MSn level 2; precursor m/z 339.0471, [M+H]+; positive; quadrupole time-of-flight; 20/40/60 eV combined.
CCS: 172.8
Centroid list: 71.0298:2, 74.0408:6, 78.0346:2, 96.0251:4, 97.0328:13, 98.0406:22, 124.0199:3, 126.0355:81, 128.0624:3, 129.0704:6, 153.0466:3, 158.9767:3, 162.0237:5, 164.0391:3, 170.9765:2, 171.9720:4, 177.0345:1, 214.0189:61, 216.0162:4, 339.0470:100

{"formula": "C16H13Cl2FN2O", "groups": "amide; benzene ring; pyridine; pyrrolidine; aryl fluoride; aryl chloride", "smiles": "O=C(c1cncc(F)c1)N1CCCC1c1ccc(Cl)c(Cl)c1", "name": "3-[2-(3,4-dichlorophenyl)pyrrolidine-1-carbonyl]-5-fluoropyridine"}
